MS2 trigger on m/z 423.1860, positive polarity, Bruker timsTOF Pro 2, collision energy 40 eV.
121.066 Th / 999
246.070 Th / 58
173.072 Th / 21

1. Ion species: [M+H]+
2. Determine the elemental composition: C23H26N4O2S
3. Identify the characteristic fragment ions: 121.066 = methoxybenzyl
4. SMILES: COc1ccc(CN(C(=O)CSc2nnc(-c3cccc(C)c3)n2C)C2CC2)cc1
